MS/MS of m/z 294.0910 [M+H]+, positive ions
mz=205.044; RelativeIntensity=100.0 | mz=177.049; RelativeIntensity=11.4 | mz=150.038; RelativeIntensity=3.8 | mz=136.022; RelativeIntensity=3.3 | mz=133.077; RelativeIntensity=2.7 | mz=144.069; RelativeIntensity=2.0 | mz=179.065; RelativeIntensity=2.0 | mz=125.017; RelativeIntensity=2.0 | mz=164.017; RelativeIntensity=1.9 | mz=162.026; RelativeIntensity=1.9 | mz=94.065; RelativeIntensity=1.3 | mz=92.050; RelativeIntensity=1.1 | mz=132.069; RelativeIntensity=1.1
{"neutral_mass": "293.0834", "candidate_formulas": "C13H15N3O3S (+1.1 ppm), C10H19ClF3NOS (+3.2 ppm), C14H8FN7 (+4.1 ppm), C9H15N3O8 (-7.5 ppm), C13H15F4NS (-8.2 ppm); 44 CHNOPSFCl formulas within 10 ppm", "formula": "C13H15N3O3S", "rdbe": "8", "smiles": "s1ccnc1-n1c(C)cc(C(=O)NCCC(=O)O)c1C", "instrument": "Bruker timsTOF Pro 2", "collision_energy": "stepped 20/40/60 eV", "ccs": "166.5"}
